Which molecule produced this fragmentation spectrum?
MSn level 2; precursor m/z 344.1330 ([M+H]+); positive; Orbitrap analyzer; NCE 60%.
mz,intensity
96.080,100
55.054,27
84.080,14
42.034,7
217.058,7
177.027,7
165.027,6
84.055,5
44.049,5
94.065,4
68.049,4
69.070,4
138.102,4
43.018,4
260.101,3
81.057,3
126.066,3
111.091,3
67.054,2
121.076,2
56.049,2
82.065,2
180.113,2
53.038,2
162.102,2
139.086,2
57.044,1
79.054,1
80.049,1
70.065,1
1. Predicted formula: C14H16F3N5O2
2. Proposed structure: Cc1nc(CN2CCC(Oc3nccc(C(F)(F)F)n3)CC2)no1
